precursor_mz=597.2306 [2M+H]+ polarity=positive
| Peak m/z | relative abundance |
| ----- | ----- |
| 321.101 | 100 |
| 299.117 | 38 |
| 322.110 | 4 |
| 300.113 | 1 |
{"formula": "C14H16F2N2O3", "instrument": "Bruker timsTOF Pro 2", "collision_energy": "20 eV", "ccs": "223.1"}
